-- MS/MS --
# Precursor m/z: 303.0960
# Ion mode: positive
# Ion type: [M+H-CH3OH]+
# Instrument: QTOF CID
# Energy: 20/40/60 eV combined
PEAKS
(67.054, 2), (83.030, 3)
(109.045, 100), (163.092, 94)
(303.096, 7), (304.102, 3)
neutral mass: 334.1151
precursor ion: C16H16FN2OS+
fragments: 163.092 C11H12F+, 109.045 C7H6F+
diagnostic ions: 109.045 = fluorobenzyl
formula: C17H19FN2O2S
rdbe: 9
groups: amide, methoxy, benzene ring, thiazole, aryl fluoride
smiles: COCc1csc(NC(=O)C2(c3ccc(F)cc3)CCCC2)n1
name: 1-(4-fluorophenyl)-N-[4-(methoxymethyl)-1,3-thiazol-2-yl]cyclopentane-1-carboxamide
